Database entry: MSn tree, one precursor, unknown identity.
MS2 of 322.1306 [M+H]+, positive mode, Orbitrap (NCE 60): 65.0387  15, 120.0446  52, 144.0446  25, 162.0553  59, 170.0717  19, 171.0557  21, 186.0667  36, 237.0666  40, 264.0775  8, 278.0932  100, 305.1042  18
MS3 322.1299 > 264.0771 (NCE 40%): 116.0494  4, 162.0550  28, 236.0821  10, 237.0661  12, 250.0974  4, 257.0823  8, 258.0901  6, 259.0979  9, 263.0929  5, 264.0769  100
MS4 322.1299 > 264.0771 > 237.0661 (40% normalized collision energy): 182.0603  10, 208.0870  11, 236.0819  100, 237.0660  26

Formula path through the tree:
C17H16N5O2+ -(C2H6N2)-> C15H10N3O2+ -(CHN)-> C14H9N2O2+
FORMULA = C17H15N5O2
SMILES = NC(=O)c1ccccc1Nc1ccnc(Nc2cccc(O)c2)n1
